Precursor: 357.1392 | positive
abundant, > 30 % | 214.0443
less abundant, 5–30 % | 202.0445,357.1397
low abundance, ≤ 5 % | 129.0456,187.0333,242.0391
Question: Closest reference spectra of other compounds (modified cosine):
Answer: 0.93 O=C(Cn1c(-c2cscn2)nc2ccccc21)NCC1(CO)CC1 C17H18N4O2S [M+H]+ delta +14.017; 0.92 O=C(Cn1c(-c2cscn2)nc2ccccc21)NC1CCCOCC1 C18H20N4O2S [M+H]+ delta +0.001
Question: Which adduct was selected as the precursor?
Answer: [M+H]+
Question: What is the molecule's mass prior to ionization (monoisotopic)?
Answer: 356.1307
Question: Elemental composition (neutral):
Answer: C18H20N4O2S
Question: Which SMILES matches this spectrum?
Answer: n1cscc1-c1nc2ccccc2n1CC(=O)NCC1CCOCC1
Question: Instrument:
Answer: Bruker timsTOF Pro 2
Question: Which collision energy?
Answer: 40 eV
